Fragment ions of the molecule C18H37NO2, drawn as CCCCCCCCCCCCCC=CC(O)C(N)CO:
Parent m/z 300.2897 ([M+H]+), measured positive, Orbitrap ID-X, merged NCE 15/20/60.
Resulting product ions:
strong (>30%): 282.2798 [C18H36NO+]
medium (5-30%): 55.0541 [C4H7+] 56.0494 [C3H6N+] 57.0698 [C4H9+] 67.0541 [C5H7+] 69.0697 [C5H9+] 79.0541 [C6H7+] 81.0697 [C6H9+] 252.2690 [C17H34N+] 264.2692 [C18H34N+]
weak (<5%): 41.0385 [C3H5+] 82.0650 [C5H8N+] 83.0854 [C6H11+] 93.0698 [C7H9+] 95.0854 [C7H11+] 211.2062 [C14H27O+]
